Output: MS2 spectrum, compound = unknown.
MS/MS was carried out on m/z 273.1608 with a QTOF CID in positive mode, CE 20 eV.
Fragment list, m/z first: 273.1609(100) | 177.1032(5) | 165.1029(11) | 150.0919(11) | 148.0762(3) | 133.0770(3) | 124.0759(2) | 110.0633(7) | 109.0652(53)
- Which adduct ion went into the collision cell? [M+H]+
- Any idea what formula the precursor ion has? C16H21N2O2+
- Give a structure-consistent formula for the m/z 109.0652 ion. C7H9O+
- What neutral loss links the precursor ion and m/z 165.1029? C7H8O
- Identify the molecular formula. C16H20N2O2
- Structure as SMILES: CCc1ccc(CNC2CCOC2c2cccnc2)o1
